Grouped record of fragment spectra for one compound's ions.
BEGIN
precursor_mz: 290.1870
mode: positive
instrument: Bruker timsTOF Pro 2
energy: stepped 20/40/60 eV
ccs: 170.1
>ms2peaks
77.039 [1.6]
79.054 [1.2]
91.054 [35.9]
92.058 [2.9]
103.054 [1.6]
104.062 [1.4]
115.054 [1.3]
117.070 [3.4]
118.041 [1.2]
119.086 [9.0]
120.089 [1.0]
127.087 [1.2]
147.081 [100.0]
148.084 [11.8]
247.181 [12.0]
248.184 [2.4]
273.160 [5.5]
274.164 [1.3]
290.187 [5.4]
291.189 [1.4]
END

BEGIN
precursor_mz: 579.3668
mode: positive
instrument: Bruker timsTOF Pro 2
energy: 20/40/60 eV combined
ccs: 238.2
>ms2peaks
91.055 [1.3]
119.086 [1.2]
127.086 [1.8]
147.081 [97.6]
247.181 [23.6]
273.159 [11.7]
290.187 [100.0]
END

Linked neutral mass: 289.1797 from 290.1870 as [M+H]+; 289.1798 from 579.3668 as [2M+H]+
- Molecular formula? C16H23N3O2
- Peak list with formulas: from the [M+H]+ precursor, 273.160 C16H21N2O2+, 247.181 C15H23N2O+, 147.081 C10H11O+, 119.086 C9H11+, 91.054 C7H7+
- Output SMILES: C1CCN(C(=O)c2ccc(CCC)cc2)CCN1C(N)=O
